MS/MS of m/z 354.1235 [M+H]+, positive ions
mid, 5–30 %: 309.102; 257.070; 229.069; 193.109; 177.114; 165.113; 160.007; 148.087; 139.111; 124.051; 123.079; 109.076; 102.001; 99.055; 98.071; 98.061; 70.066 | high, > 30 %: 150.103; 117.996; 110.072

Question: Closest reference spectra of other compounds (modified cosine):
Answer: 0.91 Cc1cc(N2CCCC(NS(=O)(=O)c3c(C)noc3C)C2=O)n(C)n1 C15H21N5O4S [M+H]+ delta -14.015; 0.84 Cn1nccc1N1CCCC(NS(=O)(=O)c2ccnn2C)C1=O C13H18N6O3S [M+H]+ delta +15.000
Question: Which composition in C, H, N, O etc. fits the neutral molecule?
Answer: C14H19N5O4S
Question: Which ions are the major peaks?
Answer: 165.113 C8H13N4+, 160.007 C5H6NO3S+, 150.103 C8H12N3+, 117.996 C3H4NO2S+, 110.072 C5H8N3+
Question: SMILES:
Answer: C1CC(NS(=O)(=O)c2c(C)noc2C)C(=O)N(c2ccnn2C)C1
Question: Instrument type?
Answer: Bruker timsTOF Pro 2
Question: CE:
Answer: 40 eV
Question: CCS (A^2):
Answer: 180.3
